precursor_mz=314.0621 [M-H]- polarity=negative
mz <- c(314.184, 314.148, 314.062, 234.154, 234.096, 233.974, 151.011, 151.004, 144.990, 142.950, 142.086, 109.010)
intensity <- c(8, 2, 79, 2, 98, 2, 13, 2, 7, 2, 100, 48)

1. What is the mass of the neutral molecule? 315.0696
2. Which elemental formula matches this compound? C14H18ClNO3S
3. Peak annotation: 234.096 C13H16NOS-, 151.011 C7H5NOS-, 144.990 C6H6ClS-, 142.086 C7H12NO2-, 109.010 C6H5S-
4. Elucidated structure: CC1C(C(=O)O)CCCN1C(=O)CCc1cc(Cl)cs1
5. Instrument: Bruker timsTOF Pro 2
6. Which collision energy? stepped 20/40/60 eV
7. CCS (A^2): 184.0
